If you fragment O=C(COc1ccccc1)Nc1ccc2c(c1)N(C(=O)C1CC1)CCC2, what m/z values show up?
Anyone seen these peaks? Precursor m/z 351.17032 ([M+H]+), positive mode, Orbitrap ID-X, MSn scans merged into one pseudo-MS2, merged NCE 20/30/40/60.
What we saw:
strong (>30%): 229.13353 283.14417 351.16996
medium (5-30%): 51.02288 69.03333 77.03846 79.05407 95.04901 107.04897 147.09151 148.09937 161.07088 161.10718 173.10734 187.08651 188.09430 189.10215 190.10999 201.10216 257.12837
